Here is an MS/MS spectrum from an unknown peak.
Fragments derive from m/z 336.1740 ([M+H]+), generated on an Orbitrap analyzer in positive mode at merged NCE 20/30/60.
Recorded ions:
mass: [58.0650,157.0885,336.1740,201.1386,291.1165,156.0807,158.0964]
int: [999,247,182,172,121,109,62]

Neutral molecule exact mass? 335.1667. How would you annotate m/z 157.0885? C11H11N+. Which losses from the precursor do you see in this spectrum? C2H7N (dimethylamine or ethylamine) to 291.1165. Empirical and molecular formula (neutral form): C17H25N3O2S. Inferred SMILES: CN(C)CCc1c[nH]c2ccc(CS(=O)(=O)N3CCCC3)cc12. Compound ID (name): Almotriptan.
